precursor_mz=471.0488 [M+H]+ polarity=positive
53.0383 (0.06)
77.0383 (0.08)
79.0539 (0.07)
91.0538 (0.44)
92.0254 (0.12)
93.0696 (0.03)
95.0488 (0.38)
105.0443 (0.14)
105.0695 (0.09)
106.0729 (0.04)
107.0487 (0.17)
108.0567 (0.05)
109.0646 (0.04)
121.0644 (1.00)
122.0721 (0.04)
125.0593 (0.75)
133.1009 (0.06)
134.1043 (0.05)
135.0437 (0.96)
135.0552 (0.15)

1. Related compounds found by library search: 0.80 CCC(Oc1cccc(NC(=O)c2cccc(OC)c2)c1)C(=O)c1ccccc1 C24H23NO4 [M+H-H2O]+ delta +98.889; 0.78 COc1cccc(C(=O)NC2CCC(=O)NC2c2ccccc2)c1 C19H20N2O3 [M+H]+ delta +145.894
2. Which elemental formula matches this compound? C22H18N2O4S3
3. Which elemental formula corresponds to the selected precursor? C22H19N2O4S3+
4. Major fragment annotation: 135.0437 C8H7O2+; 121.0644 C8H9O+; 107.0487 C7H7O+; 105.0695 C8H9+; 95.0488 C6H7O+; 92.0254 C6H4O+; 91.0538 C7H7+; 77.0383 C6H5+
5. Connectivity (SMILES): c1ccc(C(=O)CSc2nsc(SCC(=O)c3cccc(OC)c3)c2C#N)cc1OC
6. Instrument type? Orbitrap ID-X
7. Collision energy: 60% (normalized)
